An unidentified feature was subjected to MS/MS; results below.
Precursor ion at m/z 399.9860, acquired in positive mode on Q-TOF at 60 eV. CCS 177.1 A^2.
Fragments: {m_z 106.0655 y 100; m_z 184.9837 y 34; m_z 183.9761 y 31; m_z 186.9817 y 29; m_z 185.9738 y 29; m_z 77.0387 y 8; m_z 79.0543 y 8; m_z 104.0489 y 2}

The [M+H]+ assignment implies a neutral mass of 399.9860 - 1.0073 = 398.9787 Da.
Allowing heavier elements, C15H14BrNO5S fits at +2.8 ppm (RDBE 9).
Consistent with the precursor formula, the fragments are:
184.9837 C7H8BrN+, loss of C8H7O5S
183.9761 C7H7BrN+, loss of C8H8O5S
106.0655 C7H8N+, loss of C8H7BrO5S
79.0543 C6H7+, loss of C9H8BrNO5S
77.0387 C6H5+, loss of C9H10BrNO5S; phenyl
Substructures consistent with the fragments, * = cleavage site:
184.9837 *Nc1ccc(C)cc1Br
183.9761 *Nc1ccc(C)cc1Br
106.0655 *Nc1ccc(C)cc1*
Identified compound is 3-[(2-bromo-4-methylphenyl)sulfamoyl]-4-methoxybenzoic acid; C15H14BrNO5S; COc1ccc(C(=O)O)cc1S(=O)(=O)Nc1ccc(C)cc1Br
